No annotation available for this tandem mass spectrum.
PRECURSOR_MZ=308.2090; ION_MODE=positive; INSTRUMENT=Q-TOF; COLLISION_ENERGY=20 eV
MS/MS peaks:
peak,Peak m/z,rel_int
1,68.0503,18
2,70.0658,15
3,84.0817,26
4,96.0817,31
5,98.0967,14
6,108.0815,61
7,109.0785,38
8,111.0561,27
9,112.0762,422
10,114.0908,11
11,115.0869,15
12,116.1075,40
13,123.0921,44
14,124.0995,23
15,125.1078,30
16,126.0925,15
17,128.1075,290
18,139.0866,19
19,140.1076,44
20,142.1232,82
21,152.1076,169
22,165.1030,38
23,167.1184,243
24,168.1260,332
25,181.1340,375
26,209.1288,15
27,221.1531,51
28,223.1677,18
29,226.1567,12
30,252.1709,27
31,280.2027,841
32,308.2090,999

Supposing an [M+H]+ ion, M works out to 308.2090 - 1.0073 = 307.2017 Da.
There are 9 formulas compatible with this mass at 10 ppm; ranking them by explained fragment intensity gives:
C15H25N5O2 +2.9 ppm, 99%
C12H26FN5O3 -0.8 ppm, 69%
C13H30N3O3P -2.5 ppm, 68%
Of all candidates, C15H25N5O2 explains the product ions best (+2.9 ppm, RDBE 6).
Diagnostic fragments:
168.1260 C7H14N5+, loss of C8H12O2
128.1075 C7H14NO+, loss of C8H12N4O
116.1075 C6H14NO+, loss of C9H12N4O
112.0762 C6H10NO+, loss of C9H16N4O
108.0815 C7H10N+, loss of C8H16N4O2
96.0817 C6H10N+, loss of C9H16N4O2
The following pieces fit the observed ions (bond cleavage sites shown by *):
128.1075 *CN1CC(C)OC(C)C1
116.1075 *N1CC(C)OC(C)C1
112.0762 *CC(=O)NCC1CC1
It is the C15H25N5O2 compound drawn as C1(C)CN(Cc2cn(CC(=O)NCC3CC3)nn2)CC(C)O1.
